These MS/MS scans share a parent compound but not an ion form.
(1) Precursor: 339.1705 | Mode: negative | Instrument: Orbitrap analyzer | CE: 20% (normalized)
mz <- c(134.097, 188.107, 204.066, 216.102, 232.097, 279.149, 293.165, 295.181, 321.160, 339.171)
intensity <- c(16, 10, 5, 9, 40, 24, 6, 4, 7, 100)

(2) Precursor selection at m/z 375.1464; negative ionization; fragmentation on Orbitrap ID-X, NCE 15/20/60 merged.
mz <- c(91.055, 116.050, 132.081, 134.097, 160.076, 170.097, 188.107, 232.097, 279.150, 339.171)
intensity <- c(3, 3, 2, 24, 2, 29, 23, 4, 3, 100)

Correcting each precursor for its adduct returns 340.1778 from 339.1705 as [M-H]-; 340.1770 from 375.1464 as [M+Cl]-.
Question: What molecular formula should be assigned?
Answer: C20H24N2O3
Question: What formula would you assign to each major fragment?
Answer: from the [M+Cl]- precursor, 339.171 C20H23N2O3-; 232.097 C13H14NO3-; 188.107 C12H14NO-; 170.097 C12H12N-; 134.097 C9H12N-
Question: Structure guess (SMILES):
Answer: CCc1cccc(C)c1NC(=O)CC(NCc1ccccc1)C(=O)O
